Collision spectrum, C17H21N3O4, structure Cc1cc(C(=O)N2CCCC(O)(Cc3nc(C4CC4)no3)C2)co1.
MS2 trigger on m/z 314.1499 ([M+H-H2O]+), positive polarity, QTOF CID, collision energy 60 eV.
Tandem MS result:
| m/z | rel. int. | ion |
|---|---|---|
| 135.101 | 9 |  |
| 119.050 | 6 |  |
| 109.028 | 100 | C6H5O2+ |
| 81.034 | 10 | C5H5O+ |
CCS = 172.4
